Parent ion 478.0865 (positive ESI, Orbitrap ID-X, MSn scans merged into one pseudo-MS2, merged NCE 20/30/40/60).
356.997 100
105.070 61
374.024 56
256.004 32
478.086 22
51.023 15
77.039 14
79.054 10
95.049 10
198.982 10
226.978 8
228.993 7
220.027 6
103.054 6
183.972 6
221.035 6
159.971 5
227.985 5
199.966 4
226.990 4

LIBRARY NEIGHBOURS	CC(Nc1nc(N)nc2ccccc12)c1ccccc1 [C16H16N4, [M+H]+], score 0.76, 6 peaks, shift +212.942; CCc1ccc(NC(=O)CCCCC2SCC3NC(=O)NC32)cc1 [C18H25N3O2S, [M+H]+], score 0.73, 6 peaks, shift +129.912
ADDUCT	[M+H]+
FORMULA	C21H21Cl2N5O2S
SMILES	CC(NC(=O)CSc1nnc(CC(=O)Nc2ccc(Cl)c(Cl)c2)n1C)c1ccccc1
